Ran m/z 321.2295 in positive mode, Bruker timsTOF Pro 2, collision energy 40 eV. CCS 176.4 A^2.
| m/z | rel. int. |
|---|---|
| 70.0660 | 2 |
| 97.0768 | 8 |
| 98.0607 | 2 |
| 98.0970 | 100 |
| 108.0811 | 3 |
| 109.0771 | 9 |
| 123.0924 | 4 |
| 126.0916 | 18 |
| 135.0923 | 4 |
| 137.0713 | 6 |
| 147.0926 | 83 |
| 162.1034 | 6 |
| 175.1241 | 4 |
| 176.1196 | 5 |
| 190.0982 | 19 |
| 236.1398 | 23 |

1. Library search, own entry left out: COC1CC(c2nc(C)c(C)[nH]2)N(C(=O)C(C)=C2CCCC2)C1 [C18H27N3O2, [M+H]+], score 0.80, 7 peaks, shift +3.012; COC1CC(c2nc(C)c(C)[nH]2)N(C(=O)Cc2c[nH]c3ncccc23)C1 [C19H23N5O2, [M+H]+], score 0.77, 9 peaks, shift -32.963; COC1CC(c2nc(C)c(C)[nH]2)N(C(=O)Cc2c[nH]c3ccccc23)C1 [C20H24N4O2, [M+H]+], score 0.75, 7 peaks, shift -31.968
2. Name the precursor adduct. [M+H]+
3. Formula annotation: C17H28N4O2
4. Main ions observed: 236.1398 C12H18N3O2+; 190.0982 C10H12N3O+; 147.0926 C9H11N2+; 126.0916 C7H12NO+; 98.0970 C6H12N+
5. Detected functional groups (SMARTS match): amide; methoxy; tertiary amine; pyrrolidine; imidazole
6. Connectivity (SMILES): CCN(CC(=O)N1CC(OC)CC1c1nc(C)c(C)[nH]1)C1CC1
